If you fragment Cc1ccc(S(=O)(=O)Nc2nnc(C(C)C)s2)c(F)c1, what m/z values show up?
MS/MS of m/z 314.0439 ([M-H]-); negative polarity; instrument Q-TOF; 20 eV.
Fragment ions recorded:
161.018[32];163.033[3];209.039[5];213.014[36];225.987[100];226.995[90];
227.983[4];294.038[17];314.045[30]
